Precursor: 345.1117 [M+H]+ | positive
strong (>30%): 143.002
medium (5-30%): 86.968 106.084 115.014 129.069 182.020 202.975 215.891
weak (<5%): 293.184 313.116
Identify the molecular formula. C17H17ClN4O2
Interpreted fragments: 129.069 C10H9+
In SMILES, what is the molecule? c1c(Cl)c(C(=O)NC2(c3cccc(C#N)c3)CCOCC2)nn1C
Title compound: 4-chloro-N-[4-(3-cyanophenyl)oxan-4-yl]-1-methyl-1H-pyrazole-3-carboxamide
Which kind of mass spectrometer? Bruker timsTOF Pro 2
Energy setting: 60 eV
Collision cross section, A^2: 244.9
